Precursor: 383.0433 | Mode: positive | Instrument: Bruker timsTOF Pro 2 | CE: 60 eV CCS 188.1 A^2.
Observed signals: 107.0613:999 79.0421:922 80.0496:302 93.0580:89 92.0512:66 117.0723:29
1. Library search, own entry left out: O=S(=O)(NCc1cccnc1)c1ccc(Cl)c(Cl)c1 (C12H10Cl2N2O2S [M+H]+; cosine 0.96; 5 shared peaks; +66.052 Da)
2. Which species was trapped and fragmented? [M+H]+
3. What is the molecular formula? C16H19BrN2O2S
4. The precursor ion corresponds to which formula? C16H20BrN2O2S+
5. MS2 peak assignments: 107.0613 C6H7N2+, 80.0496 C5H6N+, 79.0421 C5H5N+
6. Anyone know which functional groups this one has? sulfonamide, benzene ring, pyridine, aryl bromide
7. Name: 4-bromo-5-methyl-2-(propan-2-yl)-N-[(pyridin-3-yl)methyl]benzene-1-sulfonamide
8. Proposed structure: Cc1cc(S(=O)(=O)NCc2cccnc2)c(C(C)C)cc1Br
